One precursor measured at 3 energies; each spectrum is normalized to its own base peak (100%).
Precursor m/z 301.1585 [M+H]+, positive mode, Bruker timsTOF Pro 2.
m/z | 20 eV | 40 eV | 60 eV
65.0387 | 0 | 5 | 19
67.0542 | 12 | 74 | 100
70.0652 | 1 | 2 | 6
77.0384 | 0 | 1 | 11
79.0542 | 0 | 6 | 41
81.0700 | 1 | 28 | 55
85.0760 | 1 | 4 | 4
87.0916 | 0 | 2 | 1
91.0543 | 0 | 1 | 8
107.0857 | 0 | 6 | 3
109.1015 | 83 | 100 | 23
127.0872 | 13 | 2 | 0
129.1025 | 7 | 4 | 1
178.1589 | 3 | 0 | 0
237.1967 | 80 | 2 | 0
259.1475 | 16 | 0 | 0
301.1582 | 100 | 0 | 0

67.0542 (C5H7+) becomes the base peak at high energy, while 301.1582 (C14H25N2O3S+) holds that role at low energy.
1. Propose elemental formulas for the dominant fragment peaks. 259.1475 C12H23N2O2S+; 127.0872 C6H11N2O+; 109.1015 C8H13+; 81.0700 C6H9+; 79.0542 C6H7+; 67.0542 C5H7+; 65.0387 C5H5+
2. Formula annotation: C14H24N2O3S
3. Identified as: N-[1-({bicyclo[2.2.1]heptan-1-yl}methanesulfonyl)pyrrolidin-3-yl]acetamide
4. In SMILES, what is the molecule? CC(=O)NC1CCN(S(=O)(=O)CC23CCC(CC2)C3)C1
